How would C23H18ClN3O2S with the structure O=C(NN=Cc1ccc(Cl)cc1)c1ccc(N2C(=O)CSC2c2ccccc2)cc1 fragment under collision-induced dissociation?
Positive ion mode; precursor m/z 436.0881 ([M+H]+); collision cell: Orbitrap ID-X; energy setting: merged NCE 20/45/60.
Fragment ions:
[<peak mz="436.087" i="100"/>, <peak mz="300.054" i="14"/>, <peak mz="282.059" i="57"/>, <peak mz="281.074" i="9"/>, <peak mz="256.079" i="10"/>, <peak mz="208.076" i="22"/>, <peak mz="182.097" i="6"/>, <peak mz="181.089" i="13"/>, <peak mz="181.016" i="5"/>, <peak mz="146.023" i="73"/>, <peak mz="145.039" i="8"/>, <peak mz="139.006" i="8"/>, <peak mz="138.010" i="25"/>, <peak mz="121.010" i="7"/>, <peak mz="104.049" i="5"/>, <peak mz="81.033" i="5"/>]
